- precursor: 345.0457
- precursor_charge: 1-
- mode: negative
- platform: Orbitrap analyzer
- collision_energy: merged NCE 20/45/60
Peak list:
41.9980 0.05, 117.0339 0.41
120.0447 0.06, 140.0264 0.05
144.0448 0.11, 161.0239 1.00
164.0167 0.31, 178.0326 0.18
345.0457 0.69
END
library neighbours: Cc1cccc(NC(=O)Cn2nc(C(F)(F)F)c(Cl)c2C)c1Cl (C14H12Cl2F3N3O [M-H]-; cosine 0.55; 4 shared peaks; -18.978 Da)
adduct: [M-H]-
formula: C17H15ClN2O2S
fragments: 178.0326 C9H8NOS-, 144.0448 C9H6NO-, 117.0339 C8H5O-
diagnostic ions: 41.9980 = cyanate
groups: amide; benzene ring; pyridine; thiophene; aryl chloride
smiles: Cc1cc2c(=O)n(CC(=O)Nc3cc(Cl)ccc3C)ccc2s1
